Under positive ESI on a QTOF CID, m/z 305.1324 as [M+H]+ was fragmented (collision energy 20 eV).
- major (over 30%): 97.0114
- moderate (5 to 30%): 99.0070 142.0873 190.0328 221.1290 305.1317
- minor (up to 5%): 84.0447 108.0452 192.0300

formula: C16H20N2O2S
groups: amide; morpholine; thiophene
smiles: c1(C(=O)N2CC(C)OC(C)C2)cccn1Cc1cccs1
